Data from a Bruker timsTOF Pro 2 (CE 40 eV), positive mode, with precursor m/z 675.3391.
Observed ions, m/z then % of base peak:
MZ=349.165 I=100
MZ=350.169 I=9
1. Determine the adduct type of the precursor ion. [2M+Na]+
2. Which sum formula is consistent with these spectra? C18H22N4O2
